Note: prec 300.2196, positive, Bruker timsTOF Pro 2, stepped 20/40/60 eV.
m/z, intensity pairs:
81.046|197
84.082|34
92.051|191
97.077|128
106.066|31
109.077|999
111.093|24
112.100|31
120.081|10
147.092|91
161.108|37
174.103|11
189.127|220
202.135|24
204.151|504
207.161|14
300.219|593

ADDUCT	[M+H]+
FORMULA	C17H25N5
SMILES	c1cncc(CN2CCN(Cc3nccn3CC)C(C)C2)c1
